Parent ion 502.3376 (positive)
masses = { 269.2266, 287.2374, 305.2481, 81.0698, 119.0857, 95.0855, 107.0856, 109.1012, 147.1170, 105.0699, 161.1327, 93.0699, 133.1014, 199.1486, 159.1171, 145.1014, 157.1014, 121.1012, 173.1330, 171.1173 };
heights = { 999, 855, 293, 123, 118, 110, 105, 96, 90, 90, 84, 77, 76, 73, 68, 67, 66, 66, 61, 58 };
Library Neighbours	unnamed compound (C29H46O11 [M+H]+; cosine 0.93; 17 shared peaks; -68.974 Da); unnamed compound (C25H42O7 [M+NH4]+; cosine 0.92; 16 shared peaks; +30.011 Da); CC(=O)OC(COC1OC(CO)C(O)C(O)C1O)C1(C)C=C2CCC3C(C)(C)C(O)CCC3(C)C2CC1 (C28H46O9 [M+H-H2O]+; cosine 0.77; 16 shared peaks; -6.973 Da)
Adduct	[M+NH4]+
Neutral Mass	484.3036
Candidate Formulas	C26H44O8 (+0.3 ppm), C17H38F2N10O4 (-1.6 ppm), C27H46ClFN2S (-3.4 ppm), C20H46ClN6O3P (-4.1 ppm), C28H38F2N4O (+5.0 ppm); 49 CHNOPSFCl formulas within 5 ppm
Formula	C26H44O8
Fragments	305.2481 C20H33O2+; 287.2374 C20H31O+; 269.2266 C20H29+; 119.0857 C9H11+; 81.0698 C6H9+
Class	Lipids and lipid-like molecules > Prenol lipids > Terpene glycosides
Smiles	C=C1C(OC2OC(CO)C(O)C(O)C2O)CC2C(C)(C)C(O)CCC2(C)C1CCC(C)=CCO
Reported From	Acanthospermum hispidum
Instrument	Orbitrap ID-X
Collision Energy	NCE 15/20/60 merged
